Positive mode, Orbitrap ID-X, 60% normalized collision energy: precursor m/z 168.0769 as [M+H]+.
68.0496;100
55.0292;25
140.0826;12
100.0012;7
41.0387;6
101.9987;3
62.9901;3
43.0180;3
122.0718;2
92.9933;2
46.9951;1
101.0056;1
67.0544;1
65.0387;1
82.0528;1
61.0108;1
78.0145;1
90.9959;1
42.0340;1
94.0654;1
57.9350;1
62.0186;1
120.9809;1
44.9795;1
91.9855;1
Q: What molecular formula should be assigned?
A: C7H9N3O2
Q: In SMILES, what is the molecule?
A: O=C(O)Cc1nc(C2CC2)n[nH]1
